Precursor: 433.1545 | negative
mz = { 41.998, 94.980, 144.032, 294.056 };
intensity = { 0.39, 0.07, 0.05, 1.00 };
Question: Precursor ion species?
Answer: [M-H]-
Question: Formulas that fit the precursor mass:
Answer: C17H30ClF3N2O3S (0.0 ppm), C20H26N4O5S (-1.4 ppm), C15H29F3N4O3S2 (-3.5 ppm); 100 CHNOPSFCl formulas within 5 ppm
Question: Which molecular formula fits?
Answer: C20H26N4O5S
Question: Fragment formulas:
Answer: 294.056 C12H12N3O4S-; 41.998 CNO-
Question: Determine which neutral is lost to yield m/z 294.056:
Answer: C8H13NO
Question: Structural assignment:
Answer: O1CCN(S(=O)(=O)c2ccc(-c3nnc(C(=O)NC4CCC(C)CC4)o3)cc2)CC1
Question: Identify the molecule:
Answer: N-(4-METHYLCYCLOHEXYL)-5-[4-(MORPHOLINE-4-SULFONYL)PHENYL]-1,3,4-OXADIAZOLE-2-CARBOXAMIDE
Question: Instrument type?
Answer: Orbitrap ID-X
Question: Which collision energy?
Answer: stepped or merged NCE 15/20/60
